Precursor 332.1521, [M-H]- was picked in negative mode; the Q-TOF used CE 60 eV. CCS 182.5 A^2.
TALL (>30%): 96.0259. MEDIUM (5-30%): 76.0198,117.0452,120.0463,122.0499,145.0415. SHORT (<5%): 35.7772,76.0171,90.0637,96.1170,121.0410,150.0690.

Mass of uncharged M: 333.1601. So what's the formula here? C16H20FN5O2. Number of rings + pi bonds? 9. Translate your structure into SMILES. Cc1noc(C2CCCN(C(=O)NC(C)c3ccncc3F)C2)n1.
